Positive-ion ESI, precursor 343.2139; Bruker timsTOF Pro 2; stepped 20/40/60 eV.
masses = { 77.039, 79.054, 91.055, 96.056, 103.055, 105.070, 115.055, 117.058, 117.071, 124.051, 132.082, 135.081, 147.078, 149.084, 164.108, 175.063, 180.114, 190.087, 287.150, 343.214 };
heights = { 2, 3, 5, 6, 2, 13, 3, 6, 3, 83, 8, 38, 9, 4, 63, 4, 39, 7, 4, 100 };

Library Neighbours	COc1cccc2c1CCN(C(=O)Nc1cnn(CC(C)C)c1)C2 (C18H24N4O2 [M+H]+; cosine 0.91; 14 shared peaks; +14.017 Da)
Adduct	[M+H]+
Candidate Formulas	C13H32Cl2N6 (+0.2 ppm), C18H31ClN2O2 (-2.3 ppm), C10H28FN8O2P (+2.7 ppm), C19H26N4O2 (+3.1 ppm), C14H32FN2O4P (-5.1 ppm); 32 CHNOPSFCl formulas within 10 ppm
Formula	C19H26N4O2
Fragments	190.087 C11H12NO2+; 180.114 C9H14N3O+; 164.108 C10H14NO+; 135.081 C9H11O+; 132.082 C9H10N+; 124.051 C5H6N3O+; 117.058 C8H7N+; 105.070 C8H9+
Groups	methoxy, urea, benzene ring, pyrazole
Smiles	CCC(C)n1nc(NC(=O)N2CCc3c(cccc3OC)C2)cc1C
